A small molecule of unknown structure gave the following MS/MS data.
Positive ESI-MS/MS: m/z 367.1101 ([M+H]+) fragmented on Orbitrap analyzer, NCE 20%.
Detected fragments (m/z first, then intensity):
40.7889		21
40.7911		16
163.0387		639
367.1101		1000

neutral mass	366.1038
precursor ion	C20H19N2O3S+
fragments	163.0387 C9H7O3+
formula	C20H18N2O3S
rdbe	13
groups	amide; benzene ring; thiazole
smiles	Cc1ccc(-c2csc(NC(=O)c3ccc4c(c3)OCCO4)n2)c(C)c1
